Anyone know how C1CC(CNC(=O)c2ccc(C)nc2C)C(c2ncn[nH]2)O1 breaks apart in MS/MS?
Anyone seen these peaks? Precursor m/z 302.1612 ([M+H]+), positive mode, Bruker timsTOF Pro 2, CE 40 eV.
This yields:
77.039|8 [C6H5+]
79.055|12
106.065|100 [C7H8N+]
122.072|7 [C6H8N3+]
134.060|98 [C8H8NO+]
152.083|5 [C7H10N3O+]
